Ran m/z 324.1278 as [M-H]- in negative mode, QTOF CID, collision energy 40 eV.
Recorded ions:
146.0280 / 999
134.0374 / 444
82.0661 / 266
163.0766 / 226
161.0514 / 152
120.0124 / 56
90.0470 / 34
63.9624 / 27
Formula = C16H23NO4S
Smiles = CCOC(=O)c1ccc(CS(=O)(=O)NC(C)(C)C2CC2)cc1
